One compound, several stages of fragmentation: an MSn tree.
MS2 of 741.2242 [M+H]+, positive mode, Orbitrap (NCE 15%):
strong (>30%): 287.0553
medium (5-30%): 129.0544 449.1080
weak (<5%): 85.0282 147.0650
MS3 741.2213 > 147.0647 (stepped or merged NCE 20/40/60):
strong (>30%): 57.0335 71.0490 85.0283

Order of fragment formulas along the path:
C33H41O19+ -(C27H30O15)-> C6H11O4+
FORMULA	C33H40O19
NP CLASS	Shikimates and Phenylpropanoids / Flavonoids
SMILES	CC1OC(OCC2OC(Oc3c(-c4ccc(O)cc4)oc4cc(O)cc(O)c4c3=O)C(OC3OC(C)C(O)C(O)C3O)C(O)C2O)C(O)C(O)C1O
NAME	Clitorin
REPORTED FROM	Lysimachia nummularia, Lysimachia fortunei, Lysimachia christinae, Ginkgo biloba, among others
